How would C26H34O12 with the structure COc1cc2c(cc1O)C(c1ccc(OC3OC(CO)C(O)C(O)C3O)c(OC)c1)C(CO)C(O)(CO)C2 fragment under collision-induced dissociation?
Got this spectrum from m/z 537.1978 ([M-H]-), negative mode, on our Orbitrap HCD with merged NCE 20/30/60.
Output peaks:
mz: 189.0549,197.0806,203.0706,241.0497,256.0728,257.0807,375.1427
RelativeIntensity: 12,7,10,10,14,13,100
assignment: C11H9O3-,C10H13O4-,C12H11O3-,-,C15H12O4-,C15H13O4-,C20H23O7-
